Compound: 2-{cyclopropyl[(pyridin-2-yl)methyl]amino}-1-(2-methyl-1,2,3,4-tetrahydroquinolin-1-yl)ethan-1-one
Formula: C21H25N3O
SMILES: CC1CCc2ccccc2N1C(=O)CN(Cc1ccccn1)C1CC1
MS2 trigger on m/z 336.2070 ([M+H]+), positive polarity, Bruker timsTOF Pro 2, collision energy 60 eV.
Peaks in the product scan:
92.050[1.00] (C6H6N+), 132.080[0.15] (C9H10N+), 117.058[0.13] (C8H7N+), 118.065[0.09] (C8H8N+), 161.108[0.07] (C10H13N2+),
120.081[0.07] (C8H10N+), 130.066[0.06] (C9H8N+), 119.063[0.06], 106.065[0.05] (C7H8N+), 65.039[0.04] (C5H5+)
Ion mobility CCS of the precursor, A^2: 183.0
